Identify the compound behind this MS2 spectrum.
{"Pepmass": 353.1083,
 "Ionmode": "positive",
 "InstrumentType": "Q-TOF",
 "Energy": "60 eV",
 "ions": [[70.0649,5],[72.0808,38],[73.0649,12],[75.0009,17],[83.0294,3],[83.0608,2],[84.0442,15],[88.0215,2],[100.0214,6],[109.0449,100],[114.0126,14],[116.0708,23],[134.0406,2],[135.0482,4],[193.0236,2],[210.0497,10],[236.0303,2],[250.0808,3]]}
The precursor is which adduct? [M+H]+. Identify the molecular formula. C15H17FN4O3S. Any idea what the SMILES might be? COC(=O)NC(C)(C)C(=O)Nc1nnc(Cc2ccc(F)cc2)s1.
